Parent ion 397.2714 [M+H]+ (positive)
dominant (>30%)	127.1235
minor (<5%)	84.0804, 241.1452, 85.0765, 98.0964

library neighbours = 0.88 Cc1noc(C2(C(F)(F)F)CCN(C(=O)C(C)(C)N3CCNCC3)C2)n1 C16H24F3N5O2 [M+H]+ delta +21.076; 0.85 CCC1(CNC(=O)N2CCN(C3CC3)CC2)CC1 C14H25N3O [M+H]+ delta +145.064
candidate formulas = C14H34ClFN10 (+0.2 ppm), C22H32N6O (+0.9 ppm), C18H37FN2O6 (+1.4 ppm), C21H42ClFOS (+3.1 ppm); 37 CHNOPSFCl formulas within 10 ppm
formula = C22H32N6O
fragments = 127.1235 C7H15N2+
groups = amide, secondary amine, tertiary amine, pyridine, piperazine, pyrazole
smiles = CC1(C)Cc2c(cnn2-c2ccncc2)CN(C(=O)C(C)(C)N2CCNCC2)C1
instrument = Bruker timsTOF Pro 2
collision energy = 40 eV
ccs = 200.1
